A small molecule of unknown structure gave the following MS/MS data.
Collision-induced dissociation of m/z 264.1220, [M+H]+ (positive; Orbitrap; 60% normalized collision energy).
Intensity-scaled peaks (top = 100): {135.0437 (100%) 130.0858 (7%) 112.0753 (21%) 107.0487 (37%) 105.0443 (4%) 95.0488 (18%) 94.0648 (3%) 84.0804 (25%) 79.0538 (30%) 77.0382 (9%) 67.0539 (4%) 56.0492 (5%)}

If [M+H]+ is correct, the neutral compound is 264.1220 - 1.0073 = 263.1147 Da.
8 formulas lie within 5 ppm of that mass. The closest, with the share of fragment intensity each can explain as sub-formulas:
C8H18N5O3P 0.0 ppm, 61%
C7H14FN7O3 +1.9 ppm, 99%
C12H19F2NOS -3.1 ppm, 58%
C14H17NO4 -3.9 ppm, 99%
Tie-break: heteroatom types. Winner C14H17NO4 (-3.9 ppm, RDBE 7); runner-up C7H14FN7O3 needs more element kinds.
So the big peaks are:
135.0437 C8H7O2+, loss of C6H11NO2
112.0753 C6H10NO+, loss of C8H8O3
107.0487 C7H7O+, loss of C7H11NO3
84.0804 C5H10N+, loss of C9H8O4; tetrahydropyridinium (piperidine type)
79.0538 C6H7+, loss of C8H11NO4
Each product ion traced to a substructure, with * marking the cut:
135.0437 *C(=O)c1cc(C)ccc1O
107.0487 *c1cc(C)ccc1O
84.0804 *C1CCN(*)CC1
The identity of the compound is C(=O)(c1cc(C)ccc1O)N1CCC(C(=O)O)CC1, formula C14H17NO4.
